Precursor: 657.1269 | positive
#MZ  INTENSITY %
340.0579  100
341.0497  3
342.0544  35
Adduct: [2M+Na]+
Formula: C14H12ClN5O2
Instrument: Bruker timsTOF Pro 2
Collision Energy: stepped 20/40/60 eV
Ccs: 254.3
